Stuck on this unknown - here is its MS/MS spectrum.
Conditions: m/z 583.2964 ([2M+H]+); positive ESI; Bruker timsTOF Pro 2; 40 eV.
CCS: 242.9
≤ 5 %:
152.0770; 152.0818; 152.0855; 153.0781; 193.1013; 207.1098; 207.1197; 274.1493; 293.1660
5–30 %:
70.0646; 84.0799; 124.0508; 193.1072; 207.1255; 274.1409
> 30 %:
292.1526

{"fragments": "292.1526 C12H18N7O2+; 124.0508 C5H6N3O+; 84.0799 C5H10N+", "formula": "C12H17N7O2", "smiles": "CCn1ncc(C(=O)N2CCCCC2c2nc(=O)[nH][nH]2)n1"}
